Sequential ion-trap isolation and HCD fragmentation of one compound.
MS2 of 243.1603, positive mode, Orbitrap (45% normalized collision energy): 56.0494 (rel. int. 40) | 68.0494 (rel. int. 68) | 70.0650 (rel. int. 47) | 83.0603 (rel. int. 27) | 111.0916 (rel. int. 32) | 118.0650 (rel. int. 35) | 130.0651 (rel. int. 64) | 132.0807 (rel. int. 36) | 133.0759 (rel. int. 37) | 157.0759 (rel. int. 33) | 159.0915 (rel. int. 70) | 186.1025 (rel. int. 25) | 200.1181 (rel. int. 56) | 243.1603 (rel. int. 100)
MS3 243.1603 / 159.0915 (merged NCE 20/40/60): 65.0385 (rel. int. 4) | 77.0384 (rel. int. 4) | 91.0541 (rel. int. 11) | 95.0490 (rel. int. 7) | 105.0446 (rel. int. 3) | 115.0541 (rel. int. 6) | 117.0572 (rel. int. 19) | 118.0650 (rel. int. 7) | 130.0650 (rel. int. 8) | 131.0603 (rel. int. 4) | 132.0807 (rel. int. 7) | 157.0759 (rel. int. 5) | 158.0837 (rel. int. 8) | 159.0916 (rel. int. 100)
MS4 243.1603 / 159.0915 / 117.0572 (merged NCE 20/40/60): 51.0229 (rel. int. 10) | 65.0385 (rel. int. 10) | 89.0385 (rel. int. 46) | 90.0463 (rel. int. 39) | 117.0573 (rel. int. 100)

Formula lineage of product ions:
C14H19N4+, minus C4H8N2 gives C10H11N2+, minus C2H4N gives C8H7N+
- What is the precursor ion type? [M+H]+
- Top-ranked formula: C14H18N4
- Annotated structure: Cc1cc(N2CCNCC2)n(-c2ccccc2)n1
